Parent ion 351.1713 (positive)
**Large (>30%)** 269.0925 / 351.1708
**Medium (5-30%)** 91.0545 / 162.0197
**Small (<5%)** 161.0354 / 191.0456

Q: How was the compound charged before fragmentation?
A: [M+H]+
Q: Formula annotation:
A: C21H22N2O3
Q: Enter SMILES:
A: O=C(c1ccc2oc(=O)[nH]c2c1)N(Cc1ccccc1)C1CCCCC1
Q: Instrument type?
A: Bruker timsTOF Pro 2
Q: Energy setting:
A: 20 eV
Q: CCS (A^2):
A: 187.7
